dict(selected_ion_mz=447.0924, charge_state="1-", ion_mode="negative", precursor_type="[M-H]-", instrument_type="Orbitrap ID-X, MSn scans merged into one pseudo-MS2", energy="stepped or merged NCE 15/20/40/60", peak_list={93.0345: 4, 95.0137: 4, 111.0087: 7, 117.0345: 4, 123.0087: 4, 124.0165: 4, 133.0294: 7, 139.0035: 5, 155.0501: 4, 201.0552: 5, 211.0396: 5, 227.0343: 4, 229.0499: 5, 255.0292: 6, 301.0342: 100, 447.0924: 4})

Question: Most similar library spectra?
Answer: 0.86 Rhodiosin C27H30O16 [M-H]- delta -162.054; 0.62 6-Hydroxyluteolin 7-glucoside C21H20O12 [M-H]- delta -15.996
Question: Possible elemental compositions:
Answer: C11H26ClN8O3PS2 (+0.3 ppm), C26H16N4O2S (+0.6 ppm), C15H18F6N4O3S (-1.6 ppm), C21H20O11 (-2.0 ppm), C11H14F6N10OS (+4.4 ppm); 177 CHNOPSFCl formulas within 5 ppm
Question: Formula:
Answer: C21H20O11
Question: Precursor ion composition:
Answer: C21H19O11-
Question: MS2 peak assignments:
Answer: 301.0342 C15H9O7-; 255.0292 C14H7O5-; 111.0087 C5H3O3-; 95.0137 C5H3O2-; 93.0345 C6H5O-
Question: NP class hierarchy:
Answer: Shikimates and Phenylpropanoids; Flavonoids; Flavonols
Question: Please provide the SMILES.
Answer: CC1OC(Oc2cc(O)c3c(=O)c(O)c(-c4ccc(O)cc4)oc3c2O)C(O)C(O)C1O
Question: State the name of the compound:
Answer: Rhodionin
Question: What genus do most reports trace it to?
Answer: Rhodiola
